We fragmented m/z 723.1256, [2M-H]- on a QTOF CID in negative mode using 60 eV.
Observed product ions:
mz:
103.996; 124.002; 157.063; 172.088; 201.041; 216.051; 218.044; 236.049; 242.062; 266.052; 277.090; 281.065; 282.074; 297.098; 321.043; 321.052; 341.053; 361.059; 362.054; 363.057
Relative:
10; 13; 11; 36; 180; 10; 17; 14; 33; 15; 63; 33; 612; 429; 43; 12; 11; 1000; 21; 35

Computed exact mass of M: 362.0660
Which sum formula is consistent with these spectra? C13H13F3N4O3S
Groups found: amide, sulfonamide, benzene ring, pyrazole, trifluoromethyl
Structure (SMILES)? c1(S(=O)(=O)Nc2ccn(C)n2)ccc(C(=O)NCC(F)(F)F)cc1
